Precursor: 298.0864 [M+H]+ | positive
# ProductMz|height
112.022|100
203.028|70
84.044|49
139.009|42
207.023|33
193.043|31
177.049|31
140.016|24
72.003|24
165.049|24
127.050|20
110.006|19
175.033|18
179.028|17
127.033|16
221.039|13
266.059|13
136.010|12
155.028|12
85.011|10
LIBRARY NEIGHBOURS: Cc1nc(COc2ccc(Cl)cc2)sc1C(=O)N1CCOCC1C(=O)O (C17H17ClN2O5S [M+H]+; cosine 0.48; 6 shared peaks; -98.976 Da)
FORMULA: C12H15N3O4S
GROUPS: amide, imide, methoxy, thiazole
SMILES: COCc1nc(C)c(C(=O)NC2CCC(=O)NC2=O)s1
INSTRUMENT: Bruker timsTOF Pro 2
COLLISION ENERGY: 40 eV
CCS: 170.4
